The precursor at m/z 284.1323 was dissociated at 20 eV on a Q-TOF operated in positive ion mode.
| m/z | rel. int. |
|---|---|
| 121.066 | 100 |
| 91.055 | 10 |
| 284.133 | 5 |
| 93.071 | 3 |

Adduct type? [M+H]+
Which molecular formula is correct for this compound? C14H21NO3S
Write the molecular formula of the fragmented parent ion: C14H22NO3S+
Double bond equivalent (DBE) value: 5
Translate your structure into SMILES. COc1ccccc1CNCC1CCS(=O)(=O)CC1
